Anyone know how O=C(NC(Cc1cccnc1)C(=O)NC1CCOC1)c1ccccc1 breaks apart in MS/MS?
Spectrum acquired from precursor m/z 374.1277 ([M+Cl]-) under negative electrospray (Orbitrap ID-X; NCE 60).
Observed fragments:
41.998   80, 104.050   100, 120.045   49, 132.045   17, 146.060   22, 187.087   28, 217.098   24
